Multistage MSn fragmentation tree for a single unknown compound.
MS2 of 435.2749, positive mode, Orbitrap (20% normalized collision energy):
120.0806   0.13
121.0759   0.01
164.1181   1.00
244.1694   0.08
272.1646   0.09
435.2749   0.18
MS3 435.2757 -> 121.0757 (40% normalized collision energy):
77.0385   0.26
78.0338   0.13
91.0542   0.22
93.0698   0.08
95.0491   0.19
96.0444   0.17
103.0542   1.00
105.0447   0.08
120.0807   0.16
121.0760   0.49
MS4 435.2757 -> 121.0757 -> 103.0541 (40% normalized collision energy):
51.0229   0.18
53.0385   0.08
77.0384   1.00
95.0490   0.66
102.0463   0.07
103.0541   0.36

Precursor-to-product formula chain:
C26H35N4O2+ -(C19H26N2O2)-> C7H9N2+
- Which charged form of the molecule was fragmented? [M+H]+
- Which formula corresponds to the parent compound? C26H34N4O2
- Compound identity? 2-CYCLOHEXYL-N-{1-OXO-3-PHENYL-1-[4-(PYRIDIN-2-YL)PIPERAZIN-1-YL]PROPAN-2-YL}ACETAMIDE
- What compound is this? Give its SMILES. O=C(CC1CCCCC1)NC(Cc1ccccc1)C(=O)N1CCN(c2ccccn2)CC1
